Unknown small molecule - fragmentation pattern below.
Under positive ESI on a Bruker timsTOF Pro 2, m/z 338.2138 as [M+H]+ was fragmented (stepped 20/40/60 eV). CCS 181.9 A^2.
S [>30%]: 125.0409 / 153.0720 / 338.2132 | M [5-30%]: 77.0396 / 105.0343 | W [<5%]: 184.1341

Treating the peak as [M+H]+ leaves a neutral of 338.2138 - 1.0073 = 337.2065 Da.
Mass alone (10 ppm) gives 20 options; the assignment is C19H28FNO3, error +3.6 ppm, RDBE 6.
Peak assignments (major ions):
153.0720 C9H10FO+, loss of C10H19NO2
125.0409 C7H6FO+, loss of C12H23NO2
Verdict: CCOc1ccc(CN2CCC3(CC2)C(O)CC3OCC)cc1F (formula C19H28FNO3).
